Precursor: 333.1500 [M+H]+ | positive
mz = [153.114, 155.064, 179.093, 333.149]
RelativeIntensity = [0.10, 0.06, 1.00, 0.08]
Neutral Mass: 332.1419
Formula: C15H20N6OS
Fragments: 179.093 C8H11N4O+, 155.064 C7H11N2S+, 153.114 C7H13N4+
Rdbe: 9
Smiles: O=C(NCCc1nnc2n1CCC2)NCc1csc(C2CC2)n1
Instrument: Bruker timsTOF Pro 2
Collision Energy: 20 eV
Ccs: 179.3
